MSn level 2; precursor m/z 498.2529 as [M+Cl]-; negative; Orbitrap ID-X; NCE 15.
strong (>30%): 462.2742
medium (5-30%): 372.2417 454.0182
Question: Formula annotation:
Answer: C28H37N3O3
Question: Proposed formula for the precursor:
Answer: C28H37ClN3O3-
Question: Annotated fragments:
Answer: 462.2742 C28H36N3O3-
Question: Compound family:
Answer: Benzimidazoles
Question: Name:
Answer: Bilastine
Question: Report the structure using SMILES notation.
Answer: CCOCCn1c(C2CCN(CCc3ccc(C(C)(C)C(=O)O)cc3)CC2)nc2ccccc21
